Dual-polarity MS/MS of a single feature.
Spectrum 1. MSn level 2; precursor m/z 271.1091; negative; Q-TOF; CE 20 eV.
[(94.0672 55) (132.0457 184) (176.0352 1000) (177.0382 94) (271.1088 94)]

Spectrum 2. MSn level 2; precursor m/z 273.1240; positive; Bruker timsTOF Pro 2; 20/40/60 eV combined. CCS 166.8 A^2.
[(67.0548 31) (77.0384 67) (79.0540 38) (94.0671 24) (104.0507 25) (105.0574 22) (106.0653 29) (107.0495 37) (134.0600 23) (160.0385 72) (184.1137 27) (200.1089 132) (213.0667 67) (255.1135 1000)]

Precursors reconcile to 272.1164 from 271.1091 as [M-H]-, 272.1167 from 273.1240 as [M+H]+.
- Best-fit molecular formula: C15H16N2O3
- Which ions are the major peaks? from the [M-H]- precursor, 176.0352 C9H6NO3-; 132.0457 C8H6NO-; 94.0672 C6H8N-
- Compound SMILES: Cc1ccc(C(=O)O)cc1NC(=O)C1(C#N)CCCC1
